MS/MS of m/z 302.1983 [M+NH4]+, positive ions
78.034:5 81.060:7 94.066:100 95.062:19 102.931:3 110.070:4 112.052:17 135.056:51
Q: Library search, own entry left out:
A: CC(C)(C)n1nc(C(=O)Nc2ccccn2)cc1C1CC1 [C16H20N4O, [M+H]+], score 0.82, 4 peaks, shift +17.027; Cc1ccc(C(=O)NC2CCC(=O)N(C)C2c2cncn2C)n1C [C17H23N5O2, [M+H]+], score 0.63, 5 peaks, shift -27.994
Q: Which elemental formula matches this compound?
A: C16H20N4O
Q: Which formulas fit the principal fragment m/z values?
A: 135.056 C7H7N2O+, 112.052 C4H6N3O+, 110.070 C5H8N3+, 94.066 C6H8N+, 78.034 C5H4N+
Q: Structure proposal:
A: C1CN(CC=Cc2ccccc2)CC1(O)Cn1ccnn1
Q: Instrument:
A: Bruker timsTOF Pro 2
Q: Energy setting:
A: 60 eV
Q: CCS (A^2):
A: 143.8
